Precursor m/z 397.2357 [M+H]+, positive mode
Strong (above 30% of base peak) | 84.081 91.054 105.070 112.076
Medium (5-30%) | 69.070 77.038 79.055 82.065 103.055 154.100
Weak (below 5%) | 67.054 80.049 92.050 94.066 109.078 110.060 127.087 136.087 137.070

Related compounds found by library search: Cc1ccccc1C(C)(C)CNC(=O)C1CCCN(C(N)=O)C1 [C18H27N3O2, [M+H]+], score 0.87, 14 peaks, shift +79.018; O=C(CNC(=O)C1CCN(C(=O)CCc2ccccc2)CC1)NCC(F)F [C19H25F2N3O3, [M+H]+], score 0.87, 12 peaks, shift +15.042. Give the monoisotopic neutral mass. 396.2274. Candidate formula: C21H28N6O2. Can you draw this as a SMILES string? O=C(NC1CCN(C(=O)CCc2ccccc2)CC1)C1CCc2nnnn2CC1. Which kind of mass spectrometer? Bruker timsTOF Pro 2. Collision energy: 60 eV. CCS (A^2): 187.0.
